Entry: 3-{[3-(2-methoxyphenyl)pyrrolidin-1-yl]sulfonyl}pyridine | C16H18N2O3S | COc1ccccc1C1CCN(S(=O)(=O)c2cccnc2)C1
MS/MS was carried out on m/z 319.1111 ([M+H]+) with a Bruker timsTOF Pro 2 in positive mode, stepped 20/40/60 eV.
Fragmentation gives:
high, > 30 %: 176.108 319.112
mid, 5–30 %: 79.042 80.049 91.054 144.058 159.080 161.091
Collision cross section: 167.2
